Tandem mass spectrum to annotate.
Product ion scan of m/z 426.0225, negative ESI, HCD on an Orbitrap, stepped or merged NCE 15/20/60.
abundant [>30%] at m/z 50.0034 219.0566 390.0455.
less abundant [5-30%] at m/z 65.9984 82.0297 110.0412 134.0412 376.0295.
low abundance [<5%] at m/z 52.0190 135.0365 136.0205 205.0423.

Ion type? [M+Cl]-. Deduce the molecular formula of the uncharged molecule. C18H12ClF2N3O3. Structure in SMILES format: c1(Cl)cc(NC(=O)c2nn(-c3ccc(F)cc3)c(=O)cc2OC)ccc1F.
